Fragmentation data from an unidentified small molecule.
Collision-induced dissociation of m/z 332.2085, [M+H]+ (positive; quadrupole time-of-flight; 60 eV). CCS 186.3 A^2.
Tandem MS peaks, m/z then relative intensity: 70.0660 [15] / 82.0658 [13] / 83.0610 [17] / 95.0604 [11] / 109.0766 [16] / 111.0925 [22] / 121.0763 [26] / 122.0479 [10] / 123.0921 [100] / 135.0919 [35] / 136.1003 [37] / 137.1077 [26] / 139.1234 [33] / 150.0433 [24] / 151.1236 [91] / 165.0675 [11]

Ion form [M+H]+; neutral M computed as 332.2085 - 1.0073 = 331.2012.
The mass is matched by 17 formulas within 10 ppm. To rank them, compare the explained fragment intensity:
C17H25N5O2 +1.2 ppm, 100%
C14H26FN5O3 -2.2 ppm, 100%
C15H30N3O3P -3.8 ppm, 100%
C12H26ClN9 +3.8 ppm, 93%
Result: C17H25N5O2 (+1.2 ppm, RDBE 8). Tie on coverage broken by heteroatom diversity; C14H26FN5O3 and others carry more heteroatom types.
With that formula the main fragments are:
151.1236 C9H15N2+, loss of C8H11N3O2
139.1234 C8H15N2+, loss of C9H11N3O2
137.1077 C8H13N2+, loss of C9H13N3O2
136.1003 C8H12N2+, loss of C9H14N3O2
135.0919 C8H11N2+, loss of C9H15N3O2
123.0921 C7H11N2+, loss of C10H15N3O2
121.0763 C7H9N2+, loss of C10H17N3O2
Substructures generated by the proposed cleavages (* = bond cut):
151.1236 *Cc1c(CC)nn(C)c1CC
139.1234 *c1c(CC)nn(C)c1CC
137.1077 *c1c(CC)nn(C)c1CC
136.1003 *c1c(CC)nn(C)c1CC
These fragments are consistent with 3-[(3,5-diethyl-1-methyl-1H-pyrazol-4-yl)methyl]-1-(6-methoxy-2-methylpyridin-3-yl)urea, C17H25N5O2 (CCc1nn(C)c(CC)c1CNC(=O)Nc1ccc(OC)nc1C).
